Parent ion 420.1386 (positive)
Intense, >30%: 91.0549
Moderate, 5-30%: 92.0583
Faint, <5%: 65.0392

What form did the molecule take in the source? [M+H]+
Neutral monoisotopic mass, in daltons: 419.1304
Formulas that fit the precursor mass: C23H21N3O3S (+2.3 ppm), C15H17N9O6 (+2.7 ppm), C11H26ClN7O6S (-9.7 ppm); 181 CHNOPSFCl formulas within 10 ppm
Deduce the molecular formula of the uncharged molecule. C23H21N3O3S
Annotated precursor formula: C23H22N3O3S+
Formula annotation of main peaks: 91.0549 C7H7+
SMILES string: Cc1c(O)ccc2c(CSc3nnc(C4CC4)n3Cc3ccccc3)cc(=O)oc12
Which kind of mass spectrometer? Bruker timsTOF Pro 2
Which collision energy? 60 eV
Collision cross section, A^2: 193.5
